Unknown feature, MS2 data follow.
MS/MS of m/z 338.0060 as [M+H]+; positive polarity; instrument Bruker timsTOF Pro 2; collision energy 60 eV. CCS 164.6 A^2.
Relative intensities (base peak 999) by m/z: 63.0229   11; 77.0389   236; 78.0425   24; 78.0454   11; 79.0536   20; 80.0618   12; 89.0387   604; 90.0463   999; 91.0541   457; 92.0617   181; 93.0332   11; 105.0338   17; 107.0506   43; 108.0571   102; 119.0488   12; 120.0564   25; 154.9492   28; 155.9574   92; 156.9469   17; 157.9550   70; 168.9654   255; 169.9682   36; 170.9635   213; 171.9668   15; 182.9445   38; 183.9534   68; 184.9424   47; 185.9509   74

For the [M+H]+ case the neutral comes to 338.0060 - 1.0073 = 336.9987 Da.
Allowing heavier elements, C11H16BrNO4S fits at +1.1 ppm (RDBE 4).
Major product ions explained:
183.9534 C7H5BrO+, loss of C4H12NO3S
182.9445 C7H4BrO+, loss of C4H13NO3S
168.9654 C7H6Br+, loss of C4H11NO4S
155.9574 C6H5Br+, loss of C5H12NO4S
92.0617 C7H8+, loss of C4H9BrNO4S
91.0541 C7H7+, loss of C4H10BrNO4S
90.0463 C7H6+, loss of C4H11BrNO4S
89.0387 C7H5+, loss of C4H12BrNO4S
77.0389 C6H5+, loss of C5H12BrNO4S; phenyl
Substructure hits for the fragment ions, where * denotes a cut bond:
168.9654 *c1cc(C)c(Br)cc1*
Structure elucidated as COc1cc(C)c(Br)cc1S(=O)(=O)NCC(C)O; its formula is C11H16BrNO4S.
